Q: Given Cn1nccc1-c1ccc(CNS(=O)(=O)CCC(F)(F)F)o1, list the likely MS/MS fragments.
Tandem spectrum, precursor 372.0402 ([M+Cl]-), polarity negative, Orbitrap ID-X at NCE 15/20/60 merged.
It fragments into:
[
63.962 / 385,
64.970 / 451,
79.957 / 30,
82.960 / 27,
105.045 / 39,
147.056 / 104,
195.023 / 25,
240.044 / 1000,
316.056 / 59,
336.063 / 996
]
